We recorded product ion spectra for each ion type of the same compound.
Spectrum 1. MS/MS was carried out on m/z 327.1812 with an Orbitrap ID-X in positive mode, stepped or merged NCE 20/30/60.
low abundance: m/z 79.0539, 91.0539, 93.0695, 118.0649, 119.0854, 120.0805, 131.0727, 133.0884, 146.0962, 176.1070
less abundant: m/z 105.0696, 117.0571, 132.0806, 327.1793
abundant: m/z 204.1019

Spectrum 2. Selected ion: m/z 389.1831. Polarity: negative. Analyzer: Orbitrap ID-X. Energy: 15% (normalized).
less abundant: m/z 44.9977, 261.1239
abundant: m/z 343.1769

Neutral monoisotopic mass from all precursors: 344.1845 from 327.1812 as [M+H-H2O]+; 344.1849 from 389.1831 as [M+HCOO]-.
What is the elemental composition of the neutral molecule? C18H24N4O3
Can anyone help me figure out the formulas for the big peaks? from the [M+H-H2O]+ precursor, 204.1019 C12H14NO2+; 176.1070 C11H14NO+; 132.0806 C9H10N+; 117.0571 C8H7N+
Proposed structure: Cc1cc(C(=O)NCC(O)c2ccnn2C)ccc1N1CCOCC1
